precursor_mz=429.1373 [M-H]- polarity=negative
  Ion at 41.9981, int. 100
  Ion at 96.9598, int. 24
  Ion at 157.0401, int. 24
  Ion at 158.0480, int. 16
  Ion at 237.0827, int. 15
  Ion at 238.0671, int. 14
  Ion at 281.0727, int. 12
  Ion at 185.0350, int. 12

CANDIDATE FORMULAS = C11H27ClN10O2S2 (-0.6 ppm), C15H21F2N8O3P (+0.8 ppm), C24H19FN4O3 (+1.1 ppm); 113 CHNOPSFCl formulas within 5 ppm
FORMULA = C24H19FN4O3
DIAGNOSTIC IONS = 41.9981 = cyanate
SMILES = NC(=O)Nc1ccc(CNC(=O)c2ccccc2-c2ncc(-c3ccc(F)cc3)o2)cc1
INSTRUMENT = Orbitrap ID-X
COLLISION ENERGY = NCE 60%
